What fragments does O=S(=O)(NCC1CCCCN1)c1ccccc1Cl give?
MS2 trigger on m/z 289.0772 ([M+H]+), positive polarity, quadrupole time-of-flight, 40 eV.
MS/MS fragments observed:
98.097 <100> "C6H12N+" / 111.000 <36> "C6H4Cl+" / 84.081 <33> "C5H10N+" / 174.962 <22> "C6H4ClO2S+" / 81.071 <22> "C6H9+" / 79.055 <14> "C6H7+" / 139.006 <7> / 70.066 <6> "C4H8N+" / 96.082 <5> "C6H10N+" / 289.078 <4> "C12H18ClN2O2S+" / 69.071 <3> "C5H9+" / 77.039 <2> "C6H5+" / 75.024 <2> "C6H3+"
CCS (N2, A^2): 163.3
